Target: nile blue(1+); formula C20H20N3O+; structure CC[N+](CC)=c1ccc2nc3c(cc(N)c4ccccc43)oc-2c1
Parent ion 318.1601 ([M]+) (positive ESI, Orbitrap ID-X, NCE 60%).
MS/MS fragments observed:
**major** 274.0978 [C17H12N3O+]
**moderate** 167.0478,318.1607 [C20H20N3O+],260.0945 [C17H12N2O+],288.1138 [C18H14N3O+]
**minor** 166.0416,118.0409,246.0783 [C16H10N2O+]
